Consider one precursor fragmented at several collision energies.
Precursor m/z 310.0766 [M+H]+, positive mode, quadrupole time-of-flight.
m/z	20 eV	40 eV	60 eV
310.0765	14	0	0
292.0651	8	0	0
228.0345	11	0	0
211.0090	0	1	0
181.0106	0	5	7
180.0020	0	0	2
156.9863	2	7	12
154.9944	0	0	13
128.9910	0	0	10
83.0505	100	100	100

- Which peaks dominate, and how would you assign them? 228.0345 C9H8ClFN3O+, 128.9910 C6H3ClF+, 83.0505 C5H7O+
- Elemental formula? C14H13ClFN3O2
- Molecular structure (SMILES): CC1CC1C(=O)NCc1noc(-c2ccc(Cl)cc2F)n1
